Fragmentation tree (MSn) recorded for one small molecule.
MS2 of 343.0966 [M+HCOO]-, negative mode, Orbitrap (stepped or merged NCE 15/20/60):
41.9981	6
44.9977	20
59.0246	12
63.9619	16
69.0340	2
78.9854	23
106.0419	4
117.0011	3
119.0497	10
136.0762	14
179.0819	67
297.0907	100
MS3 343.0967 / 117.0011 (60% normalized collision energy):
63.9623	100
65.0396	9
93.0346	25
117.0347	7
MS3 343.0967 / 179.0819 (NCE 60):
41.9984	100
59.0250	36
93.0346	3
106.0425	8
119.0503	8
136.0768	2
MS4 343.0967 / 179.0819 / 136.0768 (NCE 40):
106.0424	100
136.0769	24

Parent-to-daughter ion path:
C14H19N2O6S-, minus C10H14N2O4 gives C4H5O2S-
C14H19N2O6S-, minus C5H8O4S gives C9H11N2O2-, minus CHNO gives C8H10NO-
Question: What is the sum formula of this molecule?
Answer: C13H18N2O4S
Question: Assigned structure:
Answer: O=C(NCCc1ccc(O)cc1)NC1CCS(=O)(=O)C1
